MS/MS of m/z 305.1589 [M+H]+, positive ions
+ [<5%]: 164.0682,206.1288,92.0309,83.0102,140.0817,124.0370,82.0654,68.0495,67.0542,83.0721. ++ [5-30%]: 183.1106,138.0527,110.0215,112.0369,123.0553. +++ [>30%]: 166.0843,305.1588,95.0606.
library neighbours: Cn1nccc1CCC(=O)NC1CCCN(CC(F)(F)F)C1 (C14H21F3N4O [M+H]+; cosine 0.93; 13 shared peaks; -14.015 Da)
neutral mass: 304.1511
formula: C13H19F3N4O
fragments: 183.1106 C7H14F3N2+, 166.0843 C7H11F3N+, 164.0682 C7H9F3N+, 138.0527 C5H7F3N+, 123.0553 C6H7N2O+, 112.0369 C3H5F3N+, 110.0215 C3H3F3N+, 95.0606 C5H7N2+
smiles: C(F)(F)(F)CN1CCC(NC(=O)Cc2cnn(C)c2)CC1
name: 2-(1-methyl-1H-pyrazol-4-yl)-N-[1-(2,2,2-trifluoroethyl)piperidin-4-yl]acetamide
instrument: Bruker timsTOF Pro 2
collision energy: stepped 20/40/60 eV
ccs: 167.4
